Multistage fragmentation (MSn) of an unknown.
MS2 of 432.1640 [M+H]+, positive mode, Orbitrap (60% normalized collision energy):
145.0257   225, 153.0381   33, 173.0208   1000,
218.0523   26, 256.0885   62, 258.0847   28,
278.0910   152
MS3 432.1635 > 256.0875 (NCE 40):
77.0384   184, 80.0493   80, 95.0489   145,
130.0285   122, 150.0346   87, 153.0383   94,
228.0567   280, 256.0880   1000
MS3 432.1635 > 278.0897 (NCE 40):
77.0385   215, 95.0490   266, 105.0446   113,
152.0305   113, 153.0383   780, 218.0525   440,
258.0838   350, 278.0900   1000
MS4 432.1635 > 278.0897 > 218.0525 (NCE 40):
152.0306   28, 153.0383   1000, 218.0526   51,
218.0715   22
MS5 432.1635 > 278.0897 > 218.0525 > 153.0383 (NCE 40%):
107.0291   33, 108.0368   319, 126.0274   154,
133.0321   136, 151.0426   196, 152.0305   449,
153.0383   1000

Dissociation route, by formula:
C21H21F3N5O2+ -(C7H10N2O2)-> C14H11F3N3+ -(C3H5F)-> C11H6F2N3+ -(C3HN2)-> C8H5F2N+
Formula: C21H20F3N5O2
Smiles: CC(C)c1cc(=O)nc(-n2nc(C3CC3)cc2NC(=O)c2ccccc2C(F)(F)F)[nH]1
